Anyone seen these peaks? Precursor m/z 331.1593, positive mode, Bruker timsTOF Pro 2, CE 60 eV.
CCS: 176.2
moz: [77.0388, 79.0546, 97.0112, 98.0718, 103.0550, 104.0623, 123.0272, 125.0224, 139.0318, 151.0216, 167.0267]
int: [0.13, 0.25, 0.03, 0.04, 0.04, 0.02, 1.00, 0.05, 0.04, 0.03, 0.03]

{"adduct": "[M+H]+", "formula": "C17H22N4OS", "precursor_ion": "C17H23N4OS+", "groups": "amide, piperidine, thiophene", "smiles": "Cc1nc(C)n(C2CCCN(C(=O)c3sccc3C3CC3)C2)n1", "name": "1-(3-cyclopropylthiophene-2-carbonyl)-3-(3,5-dimethyl-1H-1,2,4-triazol-1-yl)piperidine"}
